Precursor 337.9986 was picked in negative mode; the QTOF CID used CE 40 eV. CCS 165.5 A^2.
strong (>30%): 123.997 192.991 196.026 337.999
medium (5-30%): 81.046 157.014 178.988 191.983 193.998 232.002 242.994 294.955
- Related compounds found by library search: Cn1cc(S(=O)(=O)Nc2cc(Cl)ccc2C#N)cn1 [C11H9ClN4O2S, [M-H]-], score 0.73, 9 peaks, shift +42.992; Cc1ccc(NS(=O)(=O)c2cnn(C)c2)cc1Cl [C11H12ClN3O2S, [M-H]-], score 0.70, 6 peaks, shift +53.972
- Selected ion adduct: [M-H]-
- Candidate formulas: C11H9ClF3N3O2S (+0.8 ppm), C14H3ClFN7O (-3.8 ppm), C11H6FN5O5S (-4.4 ppm), C11H7Cl2N7O2 (+6.0 ppm); 105 CHNOPSFCl formulas within 10 ppm
- Which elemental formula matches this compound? C11H9ClF3N3O2S
- Anyone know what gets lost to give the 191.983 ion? C4H6N2O2S
- Hydrogen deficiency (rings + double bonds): 7
- 2D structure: Cn1cc(S(=O)(=O)Nc2ccc(Cl)cc2C(F)(F)F)cn1
